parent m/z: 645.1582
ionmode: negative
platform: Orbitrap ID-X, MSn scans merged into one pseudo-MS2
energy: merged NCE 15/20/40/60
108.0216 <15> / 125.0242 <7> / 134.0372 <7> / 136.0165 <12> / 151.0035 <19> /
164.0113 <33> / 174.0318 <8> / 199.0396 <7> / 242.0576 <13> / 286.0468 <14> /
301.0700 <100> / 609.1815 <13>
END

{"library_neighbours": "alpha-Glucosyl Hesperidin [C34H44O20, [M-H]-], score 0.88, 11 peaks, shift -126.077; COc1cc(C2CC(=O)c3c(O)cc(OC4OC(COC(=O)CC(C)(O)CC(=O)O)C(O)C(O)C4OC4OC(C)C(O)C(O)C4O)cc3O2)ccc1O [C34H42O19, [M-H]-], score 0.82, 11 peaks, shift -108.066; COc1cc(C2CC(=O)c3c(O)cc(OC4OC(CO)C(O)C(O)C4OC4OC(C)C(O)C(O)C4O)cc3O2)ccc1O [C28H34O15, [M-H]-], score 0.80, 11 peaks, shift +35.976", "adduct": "[M+Cl]-", "candidate_formulas": "C28H34O15 (-1.6 ppm), C24H36ClFN4O9S (+2.0 ppm), C32H32ClF5O4 (-3.5 ppm); 447 CHNOPSFCl formulas within 5 ppm", "formula": "C28H34O15", "class": "Flavonoids / Flavonoid glycosides", "np_class": "Shikimates and Phenylpropanoids / Flavonoids", "smiles": "COc1ccc(C2CC(=O)c3c(O)cc(OC4OC(COC5OC(C)C(O)C(O)C5O)C(O)C(O)C4O)cc3O2)cc1O", "name": "hesperidin", "main_family": "Rutaceae"}
